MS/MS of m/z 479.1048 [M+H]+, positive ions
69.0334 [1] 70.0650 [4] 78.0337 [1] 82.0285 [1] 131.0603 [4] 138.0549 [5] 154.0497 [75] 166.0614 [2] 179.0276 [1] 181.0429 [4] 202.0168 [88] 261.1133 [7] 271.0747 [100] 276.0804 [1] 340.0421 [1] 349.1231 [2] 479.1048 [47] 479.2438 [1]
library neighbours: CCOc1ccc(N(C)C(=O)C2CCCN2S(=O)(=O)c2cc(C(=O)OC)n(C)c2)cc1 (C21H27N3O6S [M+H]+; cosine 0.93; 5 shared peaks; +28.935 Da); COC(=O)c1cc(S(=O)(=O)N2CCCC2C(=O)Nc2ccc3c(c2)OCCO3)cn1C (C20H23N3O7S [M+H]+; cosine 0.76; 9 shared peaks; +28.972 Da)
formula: C20H22N4O6S2
precursor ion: C20H23N4O6S2+
diagnostic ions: 70.0650 = pyrrolinium (proline/pyrrolidine immonium)
smiles: COC(=O)c1cc(S(=O)(=O)N2CCCC2C(=O)Nc2nc3ccc(OC)cc3s2)cn1C
instrument: Orbitrap ID-X
collision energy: merged NCE 20/30/60
